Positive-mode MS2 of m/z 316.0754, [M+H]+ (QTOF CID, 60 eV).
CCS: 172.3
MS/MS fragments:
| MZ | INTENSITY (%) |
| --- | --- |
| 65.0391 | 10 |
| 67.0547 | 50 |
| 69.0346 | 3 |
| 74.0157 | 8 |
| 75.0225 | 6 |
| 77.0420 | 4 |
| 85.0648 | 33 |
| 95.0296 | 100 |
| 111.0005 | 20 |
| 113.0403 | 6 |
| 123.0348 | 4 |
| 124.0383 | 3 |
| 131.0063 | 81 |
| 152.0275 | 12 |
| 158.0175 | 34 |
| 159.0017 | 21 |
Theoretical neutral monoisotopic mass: 315.0674. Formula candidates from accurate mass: C9H19Cl2N5OS (-1.9 ppm), C14H15ClFNO4 (+2.4 ppm), C10H20Cl2N3O2P (+3.5 ppm); 62 CHNOPSFCl formulas within 10 ppm. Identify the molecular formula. C14H15ClFNO4. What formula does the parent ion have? C14H16ClFNO4+. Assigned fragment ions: 159.0017 C7H5ClFO+; 158.0175 C7H6ClFN+; 131.0063 C6H5ClF+; 95.0296 C6H4F+; 85.0648 C5H9O+; 74.0157 C6H2+; 67.0547 C5H7+; 65.0391 C5H5+. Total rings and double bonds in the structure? 7. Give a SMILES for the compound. O=C(NC(C(=O)O)c1ccc(Cl)c(F)c1)C1CCOCC1.
